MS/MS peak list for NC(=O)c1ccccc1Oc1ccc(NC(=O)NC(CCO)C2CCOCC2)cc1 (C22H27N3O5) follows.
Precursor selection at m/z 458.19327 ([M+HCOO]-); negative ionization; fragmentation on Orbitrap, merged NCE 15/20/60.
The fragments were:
41.99808,163 44.99773,24 93.03412,171 107.03719,101 110.06063,23
120.04506,121 133.04030,36 139.07586,138 140.07125,71 184.09718,1000
209.07153,47 227.08201,558 412.18764,474
